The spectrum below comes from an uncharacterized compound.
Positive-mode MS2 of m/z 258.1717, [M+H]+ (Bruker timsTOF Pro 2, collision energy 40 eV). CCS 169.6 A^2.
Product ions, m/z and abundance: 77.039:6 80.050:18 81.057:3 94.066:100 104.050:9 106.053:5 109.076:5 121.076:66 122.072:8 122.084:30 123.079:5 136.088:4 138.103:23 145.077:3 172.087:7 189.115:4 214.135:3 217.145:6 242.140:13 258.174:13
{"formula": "C14H19N5", "groups": "aniline nitrogen; pyridine; pyrimidine", "smiles": "c1cc(NCc2cc(C)nc(N)c2)nc(C(C)C)n1"}
